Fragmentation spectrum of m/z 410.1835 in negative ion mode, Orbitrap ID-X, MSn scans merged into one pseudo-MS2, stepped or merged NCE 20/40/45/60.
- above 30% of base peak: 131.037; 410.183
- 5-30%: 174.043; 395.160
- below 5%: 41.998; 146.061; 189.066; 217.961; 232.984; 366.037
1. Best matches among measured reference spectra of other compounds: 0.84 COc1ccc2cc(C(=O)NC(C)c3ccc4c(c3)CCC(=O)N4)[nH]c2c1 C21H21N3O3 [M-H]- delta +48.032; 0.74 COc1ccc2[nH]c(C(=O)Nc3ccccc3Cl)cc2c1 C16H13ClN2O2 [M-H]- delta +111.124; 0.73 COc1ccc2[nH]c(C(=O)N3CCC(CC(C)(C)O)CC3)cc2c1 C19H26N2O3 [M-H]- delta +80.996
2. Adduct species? [M-H]-
3. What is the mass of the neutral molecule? 411.1907
4. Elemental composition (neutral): C21H25N5O4
5. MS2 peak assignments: 395.160 C20H21N5O4-
6. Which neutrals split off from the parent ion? CH3 (a methyl radical) to 395.160
7. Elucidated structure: COc1ccc2cc(C(=O)NC3CCN(c4cn(C)c(=O)n(C)c4=O)CC3)[nH]c2c1
